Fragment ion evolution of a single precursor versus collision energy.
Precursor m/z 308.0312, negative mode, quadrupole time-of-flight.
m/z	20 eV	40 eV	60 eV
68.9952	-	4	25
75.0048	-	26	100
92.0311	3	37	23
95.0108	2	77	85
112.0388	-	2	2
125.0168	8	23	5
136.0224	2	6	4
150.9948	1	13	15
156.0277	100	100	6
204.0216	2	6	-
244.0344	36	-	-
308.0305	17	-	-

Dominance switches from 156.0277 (C4H5F3NO2-) to 75.0048 (C3HF2-) across the collision energy range.
Adduct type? [M-H]-
Which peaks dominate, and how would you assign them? 244.0344 C11H9ClF2NO-; 156.0277 C4H5F3NO2-; 150.9948 C8H4ClO-; 125.0168 C7H6Cl-; 95.0108 C3H2F3-; 92.0311 C3H4F2N-; 75.0048 C3HF2-; 68.9952 CF3-
Which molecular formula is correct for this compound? C12H11ClF3NO3
In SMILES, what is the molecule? c1cc(Cl)cc(CC(=O)NC(CC(=O)O)C(F)(F)F)c1
